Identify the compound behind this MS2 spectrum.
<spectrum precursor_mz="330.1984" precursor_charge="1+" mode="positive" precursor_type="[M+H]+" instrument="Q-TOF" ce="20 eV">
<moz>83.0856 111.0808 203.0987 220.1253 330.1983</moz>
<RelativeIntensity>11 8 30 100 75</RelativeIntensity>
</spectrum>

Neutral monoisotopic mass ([M+H]+): 330.1984 - 1.0073 = 329.1911 Da
Only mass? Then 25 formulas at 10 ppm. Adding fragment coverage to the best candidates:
C16H25F2N3O2 -1.1 ppm, 100%
C19H24FN3O +2.4 ppm, 100%
C11H23N9O3 -3.8 ppm, 100%
C14H27N5O2S +7.8 ppm, 100%
Fragment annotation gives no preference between C19H24FN3O and C11H23N9O3; C19H24FN3O is the formula (+2.4 ppm, RDBE 9).
Candidate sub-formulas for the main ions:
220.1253 C12H15FN3+, loss of C7H10O
203.0987 C12H12FN2+, loss of C7H13NO
111.0808 C7H11O+, loss of C12H14FN3
83.0856 C6H11+, loss of C13H14FN3O
Each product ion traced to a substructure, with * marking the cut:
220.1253 *NC1CCN(c2ccc(F)cc2C#N)CC1
203.0987 *C1CCN(c2ccc(F)cc2C#N)CC1
111.0808 *C(=O)CC1CCCC1
83.0856 *CC1CCCC1
Candidate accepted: N#Cc1cc(F)ccc1N1CCC(NC(=O)CC2CCCC2)CC1, C19H24FN3O.
